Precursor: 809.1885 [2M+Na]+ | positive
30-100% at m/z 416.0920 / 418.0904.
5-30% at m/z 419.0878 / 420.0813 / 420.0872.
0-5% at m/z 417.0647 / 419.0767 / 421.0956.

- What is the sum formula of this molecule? C19H21Cl2N3O2
- Assign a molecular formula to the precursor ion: C38H42Cl4N6NaO4+
- Instrument: Bruker timsTOF Pro 2
- Which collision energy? 20/40/60 eV combined
- CCS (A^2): 261.8
